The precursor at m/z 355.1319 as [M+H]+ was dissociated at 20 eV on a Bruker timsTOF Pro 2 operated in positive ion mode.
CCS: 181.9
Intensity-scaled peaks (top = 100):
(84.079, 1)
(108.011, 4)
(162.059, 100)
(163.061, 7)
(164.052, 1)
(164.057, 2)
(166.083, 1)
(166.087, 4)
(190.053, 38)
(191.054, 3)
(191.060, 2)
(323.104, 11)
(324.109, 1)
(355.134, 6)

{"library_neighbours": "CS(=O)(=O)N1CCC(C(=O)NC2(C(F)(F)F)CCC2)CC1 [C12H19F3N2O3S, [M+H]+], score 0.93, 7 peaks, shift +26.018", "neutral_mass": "354.1249", "formula": "C16H22N2O5S", "neutral_losses": "CH4O (methanol) to 323.104", "smiles": "Cc1c(NC(=O)C2CCN(S(C)(=O)=O)CC2)cccc1C(=O)OC"}
